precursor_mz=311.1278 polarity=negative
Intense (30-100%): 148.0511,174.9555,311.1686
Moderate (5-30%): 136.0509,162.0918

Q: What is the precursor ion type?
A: [M+Cl]-
Q: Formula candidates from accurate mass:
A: C14H20N4O2 (-0.8 ppm), C14H28OS2 (+0.9 ppm), C9H21ClN8 (+2.3 ppm); 6 CHNOPSFCl formulas within 5 ppm
Q: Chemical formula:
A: C14H20N4O2
Q: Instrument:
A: Orbitrap ID-X
Q: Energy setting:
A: NCE 20%
